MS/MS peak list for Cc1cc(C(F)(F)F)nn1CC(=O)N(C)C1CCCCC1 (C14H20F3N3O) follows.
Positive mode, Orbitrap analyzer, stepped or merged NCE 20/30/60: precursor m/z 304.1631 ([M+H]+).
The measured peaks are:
44.0493	29	C2H6N+
55.0540	248	C4H7+
72.0441	31	C3H6NO+
83.0853	127	C6H11+
163.0477	635	C6H6F3N2+
204.0746	179	C8H9F3N3+
222.0852	999	C8H11F3N3O+
304.1637	131	C14H21F3N3O+
